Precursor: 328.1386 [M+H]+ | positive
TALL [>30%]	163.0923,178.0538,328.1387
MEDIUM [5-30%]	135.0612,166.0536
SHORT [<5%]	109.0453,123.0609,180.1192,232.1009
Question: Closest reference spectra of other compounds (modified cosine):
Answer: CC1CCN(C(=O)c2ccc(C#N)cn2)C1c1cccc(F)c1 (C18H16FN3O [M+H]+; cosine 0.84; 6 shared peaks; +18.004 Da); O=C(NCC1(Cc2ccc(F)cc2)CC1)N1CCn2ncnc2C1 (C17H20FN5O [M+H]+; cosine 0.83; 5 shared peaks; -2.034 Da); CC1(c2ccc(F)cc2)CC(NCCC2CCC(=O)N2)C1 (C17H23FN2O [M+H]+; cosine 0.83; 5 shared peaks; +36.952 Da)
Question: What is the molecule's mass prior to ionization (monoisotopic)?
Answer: 327.1304
Question: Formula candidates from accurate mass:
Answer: C13H23F2NO4S (-0.8 ppm), C16H22FNO3S (+2.7 ppm), C11H23ClFN5OS (+5.3 ppm), C17H15F2N5 (+5.4 ppm), C9H23ClN7O2P (-8.0 ppm); 39 CHNOPSFCl formulas within 10 ppm
Question: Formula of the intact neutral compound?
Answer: C16H22FNO3S
Question: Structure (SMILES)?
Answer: CCCS(=O)(=O)CC(=O)N1CC(C)CC1c1ccccc1F
Question: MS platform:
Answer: Bruker timsTOF Pro 2
Question: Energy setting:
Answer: 20 eV
Question: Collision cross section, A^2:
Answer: 172.9
